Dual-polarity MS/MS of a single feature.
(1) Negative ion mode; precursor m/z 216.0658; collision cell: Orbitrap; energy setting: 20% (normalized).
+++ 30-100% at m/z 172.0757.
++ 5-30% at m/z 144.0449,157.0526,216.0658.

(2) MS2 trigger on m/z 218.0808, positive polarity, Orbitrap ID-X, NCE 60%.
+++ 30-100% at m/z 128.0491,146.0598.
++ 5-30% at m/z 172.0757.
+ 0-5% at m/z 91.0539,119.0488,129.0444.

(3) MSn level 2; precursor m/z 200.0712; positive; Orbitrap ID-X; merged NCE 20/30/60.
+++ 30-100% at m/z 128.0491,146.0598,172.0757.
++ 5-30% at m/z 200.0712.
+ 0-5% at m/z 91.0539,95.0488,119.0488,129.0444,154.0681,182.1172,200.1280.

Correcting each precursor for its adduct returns 217.0731 from 216.0658 as [M-H]-; 217.0735 from 218.0808 as [M+H]+; 217.0745 from 200.0712 as [M+H-H2O]+.
Q: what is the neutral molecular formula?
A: C12H11NO3
Q: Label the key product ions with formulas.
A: from the [M+H]+ precursor, 172.0757 C11H10NO+; 146.0598 C9H8NO+; 128.0491 C9H6N+
Q: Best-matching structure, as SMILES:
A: C(=O)(O)C(C)n1ccc2ccccc2c1=O
